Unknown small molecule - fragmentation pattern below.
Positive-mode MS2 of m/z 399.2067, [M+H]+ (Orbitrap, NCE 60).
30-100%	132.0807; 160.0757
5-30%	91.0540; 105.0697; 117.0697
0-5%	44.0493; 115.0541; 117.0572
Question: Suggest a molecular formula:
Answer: C26H26N2O2
Question: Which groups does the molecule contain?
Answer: amide; lactam; benzene ring
Question: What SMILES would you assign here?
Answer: CC(NC(=O)C(Cc1ccccc1)Cc1ccccc1)c1ccc2c(c1)CC(=O)N2
